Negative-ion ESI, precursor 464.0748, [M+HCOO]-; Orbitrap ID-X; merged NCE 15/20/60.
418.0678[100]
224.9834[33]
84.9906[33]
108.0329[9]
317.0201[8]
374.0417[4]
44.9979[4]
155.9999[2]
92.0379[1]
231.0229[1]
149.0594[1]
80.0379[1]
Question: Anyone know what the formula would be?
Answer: C16H16F3N3O5S
Question: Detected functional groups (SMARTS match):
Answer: amide, sulfone, alcohol, benzene ring, pyridine, trifluoromethyl
Question: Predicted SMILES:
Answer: CC(O)CNC(=O)c1ncc(S(=O)(=O)c2ccc(OC(F)(F)F)cc2)cc1N
